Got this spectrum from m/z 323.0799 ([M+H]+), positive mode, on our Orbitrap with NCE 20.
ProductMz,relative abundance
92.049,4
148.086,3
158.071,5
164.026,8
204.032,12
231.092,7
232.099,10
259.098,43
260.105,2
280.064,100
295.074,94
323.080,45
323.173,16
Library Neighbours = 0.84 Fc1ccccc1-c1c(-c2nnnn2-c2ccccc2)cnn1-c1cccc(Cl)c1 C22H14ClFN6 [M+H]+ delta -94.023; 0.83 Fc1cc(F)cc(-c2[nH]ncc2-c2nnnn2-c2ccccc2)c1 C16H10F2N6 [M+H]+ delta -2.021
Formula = C16H11ClN6
Smiles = Clc1ccccc1-c1[nH]ncc1-c1nnnn1-c1ccccc1
